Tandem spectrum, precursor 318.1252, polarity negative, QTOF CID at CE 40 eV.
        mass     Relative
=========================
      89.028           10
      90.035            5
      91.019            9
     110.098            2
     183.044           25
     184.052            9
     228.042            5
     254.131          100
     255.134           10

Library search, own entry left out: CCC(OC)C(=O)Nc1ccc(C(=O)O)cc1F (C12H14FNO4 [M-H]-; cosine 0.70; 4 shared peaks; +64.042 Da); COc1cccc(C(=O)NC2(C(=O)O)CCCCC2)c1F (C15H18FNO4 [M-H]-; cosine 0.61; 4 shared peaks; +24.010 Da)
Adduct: [M-H]-
Monoisotopic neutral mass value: 319.1332
Anyone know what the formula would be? C16H18FN3O3
What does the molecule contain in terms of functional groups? carboxylic acid, amide, benzene ring, pyrazole, aryl fluoride
SMILES: CCC(CC)n1nccc1C(=O)Nc1cc(C(=O)O)ccc1F
